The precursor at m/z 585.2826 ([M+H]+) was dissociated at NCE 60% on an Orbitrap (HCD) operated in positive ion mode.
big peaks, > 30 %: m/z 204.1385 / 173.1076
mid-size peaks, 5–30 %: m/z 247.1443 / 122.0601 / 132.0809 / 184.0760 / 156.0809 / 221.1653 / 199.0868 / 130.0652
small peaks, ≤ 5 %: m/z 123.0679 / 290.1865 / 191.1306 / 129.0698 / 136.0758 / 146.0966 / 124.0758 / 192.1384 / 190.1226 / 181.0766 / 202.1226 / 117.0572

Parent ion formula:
C32H37N6O5+
Formula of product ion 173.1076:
C11H13N2+
If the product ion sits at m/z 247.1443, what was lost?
C18H18N4O3
From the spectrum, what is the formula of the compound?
C32H36N6O5
What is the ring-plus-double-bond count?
18
Annotated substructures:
amide; methoxy; nitro; urea; benzene ring; pyridine; indole
Which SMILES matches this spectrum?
COc1ccc(C2(CNC(=O)C(C)(Cc3c[nH]c4ccccc34)NC(=O)Nc3ccc([N+](=O)[O-])cc3)CCCCC2)nc1
